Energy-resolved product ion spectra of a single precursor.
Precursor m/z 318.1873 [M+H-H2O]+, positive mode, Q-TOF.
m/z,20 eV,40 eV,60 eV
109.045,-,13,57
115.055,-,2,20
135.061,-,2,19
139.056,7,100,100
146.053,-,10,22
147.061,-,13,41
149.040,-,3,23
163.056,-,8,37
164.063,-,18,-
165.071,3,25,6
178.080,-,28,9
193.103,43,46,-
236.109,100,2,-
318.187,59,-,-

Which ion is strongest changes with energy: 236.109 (C13H15FNO2+) at the low end, 139.056 (C8H8FO+) at the high end.
Fragments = 236.109 C13H15FNO2+, 193.103 C12H14FO+, 178.080 C11H11FO+, 165.071 C10H10FO+, 164.063 C10H9FO+, 163.056 C10H8FO+, 149.040 C9H6FO+, 147.061 C10H8F+
Formula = C19H26FNO3
Smiles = COc1cccc(C2CCN(C(=O)CC(C)(O)C3CC3)CC2)c1F
Name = 3-cyclopropyl-1-[4-(2-fluoro-3-methoxyphenyl)piperidin-1-yl]-3-hydroxybutan-1-one
